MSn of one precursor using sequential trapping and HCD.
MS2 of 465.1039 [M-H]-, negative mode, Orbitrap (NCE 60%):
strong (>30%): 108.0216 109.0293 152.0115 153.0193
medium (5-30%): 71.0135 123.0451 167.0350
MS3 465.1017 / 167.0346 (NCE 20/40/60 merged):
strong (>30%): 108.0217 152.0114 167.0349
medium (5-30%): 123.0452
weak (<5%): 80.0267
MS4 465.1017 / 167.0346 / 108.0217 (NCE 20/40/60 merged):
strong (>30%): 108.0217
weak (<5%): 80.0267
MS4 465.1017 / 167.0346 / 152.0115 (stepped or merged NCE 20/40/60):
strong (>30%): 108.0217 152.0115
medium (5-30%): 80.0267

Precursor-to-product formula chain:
C21H21O12-, minus C13H14O8 gives C8H7O4-, minus C2H3O2 gives C6H4O2-
C21H21O12-, minus C13H14O8 gives C8H7O4-, minus CH3 gives C7H4O4-
Question: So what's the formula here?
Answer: C21H22O12
Question: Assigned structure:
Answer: COc1cc(C(=O)O)ccc1OC1OC(COC(=O)c2ccc(O)c(O)c2)C(O)C(O)C1O
